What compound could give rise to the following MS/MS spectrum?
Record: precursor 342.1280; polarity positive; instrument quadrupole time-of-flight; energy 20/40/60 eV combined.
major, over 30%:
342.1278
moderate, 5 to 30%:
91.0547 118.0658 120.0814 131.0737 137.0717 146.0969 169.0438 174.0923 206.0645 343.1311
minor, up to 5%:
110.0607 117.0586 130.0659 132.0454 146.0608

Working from [M+H]+: M = 342.1280 - 1.0073 = 341.1207 Da.
Of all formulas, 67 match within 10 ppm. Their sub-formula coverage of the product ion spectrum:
C11H19N9S2 +0.7 ppm, 89%
C16H13F2N7 +2.0 ppm, 89%
C18H19N3O2S +2.7 ppm, 89%
C10H15N9O5 +3.3 ppm, 89%
Fragments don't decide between C18H19N3O2S and C11H19N9S2 here. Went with C18H19N3O2S (+2.7 ppm, RDBE 11).
Assigned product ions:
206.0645 C11H12NOS+, loss of C7H8N2O
174.0923 C11H12NO+, loss of C7H8N2OS
169.0438 C7H9N2OS+, loss of C11H11NO
146.0969 C10H12N+, loss of C8H8N2O2S
137.0717 C7H9N2O+, loss of C11H11NOS
131.0737 C9H9N+, loss of C9H11N2O2S
120.0814 C8H10N+, loss of C10H10N2O2S
118.0658 C8H8N+, loss of C10H12N2O2S
91.0547 C7H7+, loss of C11H13N3O2S
Cleaved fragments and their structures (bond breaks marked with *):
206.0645 *SC1CCN(c2ccc(C)cc2)C1=O
174.0923 *C1CCN(c2ccc(C)cc2)C1=O
169.0438 *Sc1nc(=O)ccn1C1CC1
137.0717 *c1nc(=O)ccn1C1CC1
Spectrum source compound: Cc1ccc(N2CCC(Sc3nc(=O)ccn3C3CC3)C2=O)cc1, C18H19N3O2S.
